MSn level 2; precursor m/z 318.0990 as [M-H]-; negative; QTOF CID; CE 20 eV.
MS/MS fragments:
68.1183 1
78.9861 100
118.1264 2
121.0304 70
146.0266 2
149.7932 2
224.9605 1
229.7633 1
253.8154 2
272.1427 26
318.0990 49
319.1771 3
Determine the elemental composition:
C14H19F2NO3S
Annotation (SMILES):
CCC(NC(=O)CS(=O)(=O)C(C)C)c1cc(F)ccc1F
